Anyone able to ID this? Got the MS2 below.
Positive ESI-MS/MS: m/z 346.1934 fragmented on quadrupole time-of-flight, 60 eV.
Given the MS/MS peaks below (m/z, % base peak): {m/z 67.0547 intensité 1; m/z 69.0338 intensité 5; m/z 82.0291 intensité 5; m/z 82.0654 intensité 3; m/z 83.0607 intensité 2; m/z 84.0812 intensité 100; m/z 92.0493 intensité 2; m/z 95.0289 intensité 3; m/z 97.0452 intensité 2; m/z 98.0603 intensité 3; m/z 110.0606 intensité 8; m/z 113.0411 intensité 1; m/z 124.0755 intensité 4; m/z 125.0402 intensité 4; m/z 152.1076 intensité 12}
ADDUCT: [M+H]+
NEUTRAL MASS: 345.1853
FRAGMENTS: 125.0402 C7H6FO+; 124.0755 C7H10NO+; 84.0812 C5H10N+; 82.0291 C4H4NO+; 69.0338 C4H5O+
DIAGNOSTIC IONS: 84.0812 = tetrahydropyridinium (piperidine type)
FORMULA: C19H24FN3O2
GROUPS: amide, benzene ring, piperidine, pyrazole, aryl fluoride
SMILES: c1cc(F)cc(OCCCC(=O)N2CCCC(n3cc(C)cn3)C2)c1
